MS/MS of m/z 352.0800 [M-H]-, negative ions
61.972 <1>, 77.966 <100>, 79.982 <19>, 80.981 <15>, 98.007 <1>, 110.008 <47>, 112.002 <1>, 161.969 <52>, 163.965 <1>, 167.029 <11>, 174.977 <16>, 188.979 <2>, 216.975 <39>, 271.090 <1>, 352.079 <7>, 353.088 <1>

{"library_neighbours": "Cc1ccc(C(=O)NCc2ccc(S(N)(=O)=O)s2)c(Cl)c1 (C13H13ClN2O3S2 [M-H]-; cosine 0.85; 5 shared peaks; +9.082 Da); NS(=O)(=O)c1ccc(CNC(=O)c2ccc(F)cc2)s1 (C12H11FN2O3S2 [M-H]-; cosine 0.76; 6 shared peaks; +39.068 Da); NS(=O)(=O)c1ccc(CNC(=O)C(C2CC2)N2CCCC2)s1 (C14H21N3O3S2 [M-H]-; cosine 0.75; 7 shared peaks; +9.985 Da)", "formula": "C15H19N3O3S2", "smiles": "Cc1ccc(CN(C)C(=O)NCc2ccc(S(N)(=O)=O)s2)cc1", "instrument": "Bruker timsTOF Pro 2", "collision_energy": "40 eV", "ccs": "177.9"}
